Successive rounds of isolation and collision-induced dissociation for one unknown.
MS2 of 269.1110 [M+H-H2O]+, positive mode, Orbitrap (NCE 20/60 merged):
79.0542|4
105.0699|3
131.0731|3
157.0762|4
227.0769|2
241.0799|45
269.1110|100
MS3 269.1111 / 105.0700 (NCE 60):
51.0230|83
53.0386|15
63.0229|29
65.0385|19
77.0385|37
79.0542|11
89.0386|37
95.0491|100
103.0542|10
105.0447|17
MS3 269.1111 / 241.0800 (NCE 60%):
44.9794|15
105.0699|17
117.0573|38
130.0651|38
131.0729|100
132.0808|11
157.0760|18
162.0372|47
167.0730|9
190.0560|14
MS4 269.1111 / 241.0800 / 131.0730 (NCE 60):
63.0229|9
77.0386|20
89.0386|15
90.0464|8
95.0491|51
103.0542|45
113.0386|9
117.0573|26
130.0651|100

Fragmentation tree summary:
C16H17N2S+, minus C8H8N2S gives C8H9+
C16H17N2S+, minus C2H4 gives C14H13N2S+
Formula: C16H18N2OS
Smiles: c1(C)ccc(C(=O)Cn2c3c(sc2=N)CCCC3)cc1
Name: pifithrin
